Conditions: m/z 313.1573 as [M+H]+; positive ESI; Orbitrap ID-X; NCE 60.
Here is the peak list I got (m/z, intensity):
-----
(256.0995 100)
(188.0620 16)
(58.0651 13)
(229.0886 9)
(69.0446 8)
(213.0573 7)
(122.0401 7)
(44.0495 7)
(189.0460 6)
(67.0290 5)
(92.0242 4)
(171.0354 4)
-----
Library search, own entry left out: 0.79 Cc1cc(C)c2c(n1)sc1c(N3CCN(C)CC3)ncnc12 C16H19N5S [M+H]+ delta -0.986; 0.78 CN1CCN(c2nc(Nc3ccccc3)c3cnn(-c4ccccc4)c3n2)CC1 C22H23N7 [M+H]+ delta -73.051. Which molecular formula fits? C16H17FN6. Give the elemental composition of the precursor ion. C16H18FN6+. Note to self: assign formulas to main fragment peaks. 256.0995 C13H11FN5+; 188.0620 C10H7FN3+; 58.0651 C3H8N+. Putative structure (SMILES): CN1CCN(c2nc(N)c(C#N)c(-c3ccc(F)cc3)n2)CC1.
